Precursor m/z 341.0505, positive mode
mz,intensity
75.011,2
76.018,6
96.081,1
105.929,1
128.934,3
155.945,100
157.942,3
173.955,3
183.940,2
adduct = [M+H]+
neutral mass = 340.0423
formula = C14H17BrN2O3
precursor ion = C14H18BrN2O3+
fragments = 155.945 C5H3BrN+; 76.018 C5H2N+
smiles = O=C(O)CCC1CCCN(C(=O)c2ccc(Br)cn2)C1
instrument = Bruker timsTOF Pro 2
collision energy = 60 eV
ccs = 166.6
